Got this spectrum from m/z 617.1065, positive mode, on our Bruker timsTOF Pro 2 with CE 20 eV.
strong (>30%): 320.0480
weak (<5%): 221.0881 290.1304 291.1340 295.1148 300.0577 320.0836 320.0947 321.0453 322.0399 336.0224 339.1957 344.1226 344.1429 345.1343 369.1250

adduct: [2M+Na]+
formula: C12H12FN3O3S
